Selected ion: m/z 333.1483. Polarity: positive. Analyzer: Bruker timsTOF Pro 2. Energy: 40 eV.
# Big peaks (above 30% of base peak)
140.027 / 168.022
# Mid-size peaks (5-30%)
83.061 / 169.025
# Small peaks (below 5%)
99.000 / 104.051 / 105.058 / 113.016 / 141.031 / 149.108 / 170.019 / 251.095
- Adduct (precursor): [M+H]+
- What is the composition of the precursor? C17H22ClN4O+
- Formula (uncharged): C17H21ClN4O
- Does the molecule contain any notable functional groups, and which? amide; aniline nitrogen; benzene ring; piperidine; pyrazole; aryl chloride
- Structural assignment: CNc1ccc(Cl)c(C(=O)N2CCCCC2c2ccnn2C)c1
